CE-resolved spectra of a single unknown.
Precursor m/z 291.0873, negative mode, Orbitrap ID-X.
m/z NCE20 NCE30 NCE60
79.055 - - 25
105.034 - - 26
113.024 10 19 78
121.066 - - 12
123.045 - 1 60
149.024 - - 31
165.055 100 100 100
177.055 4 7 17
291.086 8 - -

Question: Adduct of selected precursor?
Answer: [M-H]-
Question: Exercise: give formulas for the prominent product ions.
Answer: 177.055 C10H9O3-, 165.055 C9H9O3-, 149.024 C8H5O3-, 123.045 C7H7O2-, 121.066 C8H9O-, 113.024 C5H5O3-, 105.034 C7H5O-, 79.055 C6H7-
Question: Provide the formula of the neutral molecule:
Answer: C15H16O6
Question: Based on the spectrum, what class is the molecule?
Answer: Carbonyl compounds
Question: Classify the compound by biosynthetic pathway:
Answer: Polyketides; Phloroglucinols; Dimeric phloroglucinols
Question: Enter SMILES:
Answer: CC(=O)c1cc(C)c(O)c(CC2=C(O)C(C)OC2=O)c1O
Question: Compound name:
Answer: Peniphenone D
Question: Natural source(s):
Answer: Penicillium dipodomyicola
